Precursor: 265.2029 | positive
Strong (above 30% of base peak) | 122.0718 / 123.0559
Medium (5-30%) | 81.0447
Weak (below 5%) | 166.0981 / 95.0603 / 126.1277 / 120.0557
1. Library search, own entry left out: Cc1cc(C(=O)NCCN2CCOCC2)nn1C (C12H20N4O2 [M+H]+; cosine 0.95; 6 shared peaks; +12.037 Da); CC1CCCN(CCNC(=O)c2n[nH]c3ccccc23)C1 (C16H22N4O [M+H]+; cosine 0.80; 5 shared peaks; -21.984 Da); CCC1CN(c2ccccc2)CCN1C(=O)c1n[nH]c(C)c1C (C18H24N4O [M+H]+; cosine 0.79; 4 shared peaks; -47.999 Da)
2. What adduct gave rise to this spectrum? [M+H]+
3. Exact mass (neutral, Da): 264.1950
4. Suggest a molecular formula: C14H24N4O
5. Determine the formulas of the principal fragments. 123.0559 C6H7N2O+; 122.0718 C6H8N3+; 81.0447 C4H5N2+
6. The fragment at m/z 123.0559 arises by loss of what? C8H18N2
7. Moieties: amide; tertiary amine; piperidine; pyrazole
8. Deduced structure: Cc1cc(C(=O)NCCN2CCCC(C)C2)nn1C
9. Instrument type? Bruker timsTOF Pro 2
10. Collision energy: 60 eV
11. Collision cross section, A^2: 165.7
